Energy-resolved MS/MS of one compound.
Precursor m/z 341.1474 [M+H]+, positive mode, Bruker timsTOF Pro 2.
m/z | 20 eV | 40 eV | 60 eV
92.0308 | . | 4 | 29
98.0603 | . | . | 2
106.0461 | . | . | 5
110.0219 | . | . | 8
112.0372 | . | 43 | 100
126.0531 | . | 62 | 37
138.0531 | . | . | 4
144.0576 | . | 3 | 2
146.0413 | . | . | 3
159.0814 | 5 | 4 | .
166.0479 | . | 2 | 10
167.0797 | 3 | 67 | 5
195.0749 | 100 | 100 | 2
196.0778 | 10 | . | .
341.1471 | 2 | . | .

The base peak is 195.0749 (C7H10F3N2O+) when the collision energy is low and 112.0372 (C3H5F3N+) when it is high.
Question: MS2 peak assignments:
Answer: 195.0749 C7H10F3N2O+, 167.0797 C6H10F3N2+, 126.0531 C4H7F3N+, 112.0372 C3H5F3N+, 92.0308 C3H4F2N+
Question: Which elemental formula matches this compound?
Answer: C17H19F3N2O2
Question: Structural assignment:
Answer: O=C1C(N2CC=C(c3ccc(O)cc3)CC2)CCN1CC(F)(F)F
